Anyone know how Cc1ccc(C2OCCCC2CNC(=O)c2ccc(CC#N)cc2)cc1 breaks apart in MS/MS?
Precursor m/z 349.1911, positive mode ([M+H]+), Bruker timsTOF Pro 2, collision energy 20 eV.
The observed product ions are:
144.045 999
171.117 585
143.086 410
105.070 148
189.128 145
173.071 116
161.071 78
349.192 73
